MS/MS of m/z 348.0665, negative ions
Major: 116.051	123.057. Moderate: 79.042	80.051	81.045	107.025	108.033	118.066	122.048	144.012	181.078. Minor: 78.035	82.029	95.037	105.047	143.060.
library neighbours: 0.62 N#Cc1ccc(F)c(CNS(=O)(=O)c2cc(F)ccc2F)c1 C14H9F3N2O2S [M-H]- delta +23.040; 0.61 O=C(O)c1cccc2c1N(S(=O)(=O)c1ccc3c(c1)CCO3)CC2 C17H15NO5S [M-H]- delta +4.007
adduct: [M-H]-
neutral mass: 349.0732
formula: C15H15N3O5S
smiles: Cn1cc(S(=O)(=O)N2CC(C(=O)O)c3ccccc32)cc1C(N)=O
instrument: Bruker timsTOF Pro 2
collision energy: 60 eV
ccs: 166.5
